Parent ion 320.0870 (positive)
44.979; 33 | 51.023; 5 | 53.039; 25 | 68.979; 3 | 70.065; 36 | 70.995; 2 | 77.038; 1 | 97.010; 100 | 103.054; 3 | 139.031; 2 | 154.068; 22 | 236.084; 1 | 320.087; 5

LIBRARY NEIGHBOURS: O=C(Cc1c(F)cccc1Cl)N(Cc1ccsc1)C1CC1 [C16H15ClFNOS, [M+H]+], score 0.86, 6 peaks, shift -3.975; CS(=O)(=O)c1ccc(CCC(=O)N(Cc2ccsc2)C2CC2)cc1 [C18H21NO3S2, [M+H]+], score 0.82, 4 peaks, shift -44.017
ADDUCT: [M+H]+
FORMULA: C17H18ClNOS
PRECURSOR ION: C17H19ClNOS+
FRAGMENTS: 97.010 C5H5S+, 70.065 C4H8N+, 53.039 C4H5+
RDBE: 9
GROUPS: amide; benzene ring; thiophene; aryl chloride
SMILES: O=C(CCc1cccc(Cl)c1)N(Cc1ccsc1)C1CC1
INSTRUMENT: Orbitrap ID-X, MSn scans merged into one pseudo-MS2
COLLISION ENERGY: stepped or merged NCE 20/30/40/60
